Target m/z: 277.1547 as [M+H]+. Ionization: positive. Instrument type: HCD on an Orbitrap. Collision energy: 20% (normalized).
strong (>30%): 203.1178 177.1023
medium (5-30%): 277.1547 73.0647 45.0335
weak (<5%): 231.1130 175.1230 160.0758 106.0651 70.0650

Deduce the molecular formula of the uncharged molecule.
C15H20N2O3
Output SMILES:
CCOC(C)C(=O)NC1CCN(c2ccccc2)C1=O
